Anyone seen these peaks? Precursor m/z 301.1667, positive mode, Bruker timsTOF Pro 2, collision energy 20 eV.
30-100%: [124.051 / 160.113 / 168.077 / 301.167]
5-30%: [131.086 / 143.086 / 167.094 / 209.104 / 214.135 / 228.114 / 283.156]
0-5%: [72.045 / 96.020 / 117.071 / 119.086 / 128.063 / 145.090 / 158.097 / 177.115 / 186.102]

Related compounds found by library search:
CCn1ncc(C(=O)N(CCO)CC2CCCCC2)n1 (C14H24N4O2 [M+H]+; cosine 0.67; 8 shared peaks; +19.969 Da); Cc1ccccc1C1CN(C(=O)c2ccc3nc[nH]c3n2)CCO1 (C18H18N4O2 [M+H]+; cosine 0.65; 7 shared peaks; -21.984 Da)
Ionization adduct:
[M+H]+
Neutral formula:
C16H20N4O2
Which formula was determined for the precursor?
C16H21N4O2+
Contained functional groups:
amide, benzene ring, morpholine
Can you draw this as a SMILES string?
CCn1ncc(C(=O)N2CCOC(c3ccccc3C)C2)n1
